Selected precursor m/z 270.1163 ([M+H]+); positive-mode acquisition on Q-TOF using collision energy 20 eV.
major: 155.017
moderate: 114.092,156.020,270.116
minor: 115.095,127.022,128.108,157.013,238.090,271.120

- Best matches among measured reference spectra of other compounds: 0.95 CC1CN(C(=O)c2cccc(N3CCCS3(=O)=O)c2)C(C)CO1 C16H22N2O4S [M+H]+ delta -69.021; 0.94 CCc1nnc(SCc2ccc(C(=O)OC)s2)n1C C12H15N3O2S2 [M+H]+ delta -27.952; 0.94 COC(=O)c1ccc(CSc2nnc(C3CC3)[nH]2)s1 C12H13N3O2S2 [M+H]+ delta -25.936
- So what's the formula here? C13H19NO3S
- Which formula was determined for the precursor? C13H20NO3S+
- Unsaturation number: 5
- Give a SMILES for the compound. COCC1CCCN1Cc1ccc(C(=O)OC)s1
